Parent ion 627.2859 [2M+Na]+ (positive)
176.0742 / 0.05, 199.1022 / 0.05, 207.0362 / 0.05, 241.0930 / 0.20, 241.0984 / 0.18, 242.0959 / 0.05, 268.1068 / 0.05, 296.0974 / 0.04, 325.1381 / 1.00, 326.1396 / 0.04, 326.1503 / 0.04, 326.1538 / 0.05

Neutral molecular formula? C14H18N6O2
Q: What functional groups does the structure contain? amide, benzene ring
Deduced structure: CC(=O)Nc1cc(C(=O)NC(C)c2nnnn2C)ccc1C
Instrument: Bruker timsTOF Pro 2
CE: 20/40/60 eV combined
Collision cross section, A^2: 235.2
